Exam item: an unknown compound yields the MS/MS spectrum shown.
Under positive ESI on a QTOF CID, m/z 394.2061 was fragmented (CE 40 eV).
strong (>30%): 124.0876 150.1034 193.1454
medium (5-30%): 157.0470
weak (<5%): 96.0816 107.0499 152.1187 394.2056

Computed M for [M+H]+: 394.2061 - 1.0073 = 393.1988
formula_candidates=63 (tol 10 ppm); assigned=C19H25F2N5O2; error=+3.0 ppm; rdbe=9
What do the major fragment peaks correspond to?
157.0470 C8H7F2O+, loss of C11H19N5O
96.0816 C6H10N+, loss of C13H16F2N4O2
Rough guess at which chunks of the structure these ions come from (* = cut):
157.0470 *Cc1ccc(OC(F)F)cc1
96.0816 *CN1CCCC(*)C1
Answer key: N-{[4-(difluoromethoxy)phenyl]methyl}-2-[3-(4-ethyl-4H-1,2,4-triazol-3-yl)piperidin-1-yl]acetamide (C19H25F2N5O2); SMILES CCn1cnnc1C1CCCN(CC(=O)NCc2ccc(OC(F)F)cc2)C1
